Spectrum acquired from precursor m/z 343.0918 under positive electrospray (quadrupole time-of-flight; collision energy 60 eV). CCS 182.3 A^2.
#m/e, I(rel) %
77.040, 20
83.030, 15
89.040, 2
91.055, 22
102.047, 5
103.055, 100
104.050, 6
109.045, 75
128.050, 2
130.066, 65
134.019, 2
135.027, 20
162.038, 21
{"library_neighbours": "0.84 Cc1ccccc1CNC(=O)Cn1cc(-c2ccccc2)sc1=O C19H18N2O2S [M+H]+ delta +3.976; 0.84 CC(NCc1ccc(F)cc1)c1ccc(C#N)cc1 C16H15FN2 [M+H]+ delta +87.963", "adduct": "[M+H]+", "formula": "C18H15FN2O2S", "fragments": "109.045 C7H6F+", "smiles": "C(NC(=O)Cn1cc(-c2ccccc2)sc1=O)c1ccccc1F"}
